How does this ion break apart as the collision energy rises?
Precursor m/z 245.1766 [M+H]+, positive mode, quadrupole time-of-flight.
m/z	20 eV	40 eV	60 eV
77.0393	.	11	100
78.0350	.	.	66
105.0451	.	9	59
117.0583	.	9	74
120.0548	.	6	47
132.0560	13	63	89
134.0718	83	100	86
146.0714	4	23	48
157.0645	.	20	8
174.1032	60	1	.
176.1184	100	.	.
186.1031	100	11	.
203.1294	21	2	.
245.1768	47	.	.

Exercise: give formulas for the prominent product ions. 203.1294 C11H15N4+; 186.1031 C11H12N3+; 176.1184 C10H14N3+; 174.1032 C10H12N3+; 157.0645 C9H7N3+; 146.0714 C8H8N3+; 134.0718 C7H8N3+; 132.0560 C7H6N3+. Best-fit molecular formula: C14H20N4. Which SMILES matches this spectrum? C=C(C)CNCc1cnc2c(cnn2C(C)C)c1.
